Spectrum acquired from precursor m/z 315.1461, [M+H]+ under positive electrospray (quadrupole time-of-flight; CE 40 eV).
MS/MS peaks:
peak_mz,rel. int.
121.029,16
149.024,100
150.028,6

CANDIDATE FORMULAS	C14H23N2O4P (-2.3 ppm), C16H18N4O3 (+3.0 ppm), C21H18N2O (-9.8 ppm), C10H23ClN4O5 (+10.0 ppm); 41 CHNOPSFCl formulas within 10 ppm
FORMULA	C16H18N4O3
FRAGMENTS	149.024 C8H5O3+, 121.029 C7H5O2+
SMILES	Cc1nc(C2CCCCN2C(=O)c2ccc3c(c2)OCO3)n[nH]1
